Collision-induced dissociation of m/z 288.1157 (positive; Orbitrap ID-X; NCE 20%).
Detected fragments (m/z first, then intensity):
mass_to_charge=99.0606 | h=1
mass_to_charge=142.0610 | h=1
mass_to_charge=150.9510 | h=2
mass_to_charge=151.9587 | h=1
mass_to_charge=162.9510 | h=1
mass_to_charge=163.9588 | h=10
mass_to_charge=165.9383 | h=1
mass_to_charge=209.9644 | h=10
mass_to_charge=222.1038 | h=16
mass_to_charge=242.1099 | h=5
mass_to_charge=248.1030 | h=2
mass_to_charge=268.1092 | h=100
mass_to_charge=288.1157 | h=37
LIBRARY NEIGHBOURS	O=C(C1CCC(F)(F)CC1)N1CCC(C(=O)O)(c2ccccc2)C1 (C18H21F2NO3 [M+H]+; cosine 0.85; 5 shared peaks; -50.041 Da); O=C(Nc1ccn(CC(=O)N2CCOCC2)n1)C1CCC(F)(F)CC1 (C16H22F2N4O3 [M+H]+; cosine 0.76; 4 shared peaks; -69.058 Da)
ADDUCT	[M+H]+
NEUTRAL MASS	287.1081
FORMULA	C12H15F2N3O3
SMILES	O=C(O)Cn1cc(NC(=O)C2CCC(F)(F)CC2)cn1
